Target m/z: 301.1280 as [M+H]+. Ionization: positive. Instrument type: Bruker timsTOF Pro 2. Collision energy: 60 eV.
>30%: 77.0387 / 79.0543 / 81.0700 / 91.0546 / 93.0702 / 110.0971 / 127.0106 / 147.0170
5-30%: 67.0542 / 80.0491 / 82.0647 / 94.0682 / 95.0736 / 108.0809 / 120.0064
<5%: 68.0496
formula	C13H15F3N4O
smiles	C12CCCC1(NC(=O)c1cc(C(F)(F)F)ncn1)CNC2
